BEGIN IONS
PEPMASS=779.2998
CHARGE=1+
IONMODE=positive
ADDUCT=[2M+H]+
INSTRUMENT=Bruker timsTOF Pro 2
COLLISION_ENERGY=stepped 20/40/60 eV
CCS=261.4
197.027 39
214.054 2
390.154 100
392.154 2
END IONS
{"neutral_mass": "389.1461", "fragments": "390.154 C21H25FNO3S+, 197.027 C9H9O3S+", "formula": "C21H24FNO3S", "smiles": "Cc1ccc(S(C)(=O)=O)cc1C(=O)N1CCCC1(C)Cc1ccccc1F", "name": "2-[(2-fluorophenyl)methyl]-1-(5-methanesulfonyl-2-methylbenzoyl)-2-methylpyrrolidine"}
